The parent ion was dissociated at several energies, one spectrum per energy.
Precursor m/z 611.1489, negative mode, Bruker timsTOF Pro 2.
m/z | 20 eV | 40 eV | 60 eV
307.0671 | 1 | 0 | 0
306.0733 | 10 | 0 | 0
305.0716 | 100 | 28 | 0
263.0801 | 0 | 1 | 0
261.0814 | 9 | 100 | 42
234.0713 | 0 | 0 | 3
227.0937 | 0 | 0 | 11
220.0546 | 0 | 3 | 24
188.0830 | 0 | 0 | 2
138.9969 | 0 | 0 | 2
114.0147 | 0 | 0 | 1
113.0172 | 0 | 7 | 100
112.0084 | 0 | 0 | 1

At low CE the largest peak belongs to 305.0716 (C13H13N4O3S-); by high CE, 113.0172 (C4H5N2S-) is largest.
Question: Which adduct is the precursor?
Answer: [2M-H]-
Question: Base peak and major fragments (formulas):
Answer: 305.0716 C13H13N4O3S-; 261.0814 C12H13N4OS-; 113.0172 C4H5N2S-
Question: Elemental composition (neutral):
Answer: C13H14N4O3S
Question: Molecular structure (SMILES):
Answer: O=C(O)c1csc(CNC(=O)c2cnn3c2CCCC3)n1
